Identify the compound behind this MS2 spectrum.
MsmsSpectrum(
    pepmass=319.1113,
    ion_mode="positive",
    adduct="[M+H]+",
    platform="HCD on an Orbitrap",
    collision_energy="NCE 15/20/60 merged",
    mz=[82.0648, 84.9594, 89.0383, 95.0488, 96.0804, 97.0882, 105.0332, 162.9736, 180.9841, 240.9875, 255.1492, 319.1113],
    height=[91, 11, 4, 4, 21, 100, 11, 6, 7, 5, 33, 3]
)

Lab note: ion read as [M+H]+, so M = 319.1113 - 1.0073 = 318.1040 Da.
5 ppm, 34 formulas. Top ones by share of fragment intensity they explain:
C14H12F2N6O -0.1 ppm, 79%
C8H20ClFN6O2S -0.2 ppm, 86%
C16H18N2O3S +0.7 ppm, 90%
C13H19FN2O4S -2.9 ppm, 83%
Selected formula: C16H18N2O3S (error +0.7 ppm, RDBE 9).
Product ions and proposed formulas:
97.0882 C6H11N+, loss of C10H8NO3S
96.0804 C6H10N+, loss of C10H9NO3S
82.0648 C5H8N+, loss of C11H11NO3S
Substructures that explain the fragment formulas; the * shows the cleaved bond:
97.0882 *N1CCCC2CC21
96.0804 *N1CCCC2CC21
Spectrum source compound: c1(-c2ccccc2)oc(C)nc1S(=O)(=O)N1CCCC2CC21, C16H18N2O3S.
